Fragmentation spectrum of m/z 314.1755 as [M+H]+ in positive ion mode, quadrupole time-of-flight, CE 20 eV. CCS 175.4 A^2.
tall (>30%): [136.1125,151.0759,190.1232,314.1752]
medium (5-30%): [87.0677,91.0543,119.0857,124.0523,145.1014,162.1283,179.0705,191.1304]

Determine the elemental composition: C19H23NO3. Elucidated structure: COc1ccc(OC(C)C(=O)NCCCc2ccccc2)cc1.
